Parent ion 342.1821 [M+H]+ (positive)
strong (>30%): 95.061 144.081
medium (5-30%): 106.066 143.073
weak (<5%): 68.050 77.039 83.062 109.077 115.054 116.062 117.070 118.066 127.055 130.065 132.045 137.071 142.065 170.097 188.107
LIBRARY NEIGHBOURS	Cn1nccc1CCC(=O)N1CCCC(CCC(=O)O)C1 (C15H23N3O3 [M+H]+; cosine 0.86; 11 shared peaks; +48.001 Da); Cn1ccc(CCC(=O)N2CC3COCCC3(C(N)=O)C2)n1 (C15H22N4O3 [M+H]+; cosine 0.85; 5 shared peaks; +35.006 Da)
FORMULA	C19H23N3O3
FRAGMENTS	144.081 C10H10N+; 106.066 C7H8N+; 95.061 C5H7N2+
GROUPS	carboxylic acid, amide, benzene ring, pyrazole
SMILES	Cn1cc(CCC(=O)N2CC(CCC(=O)O)Cc3ccccc32)cn1
INSTRUMENT	Bruker timsTOF Pro 2
COLLISION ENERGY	60 eV
CCS	175.5
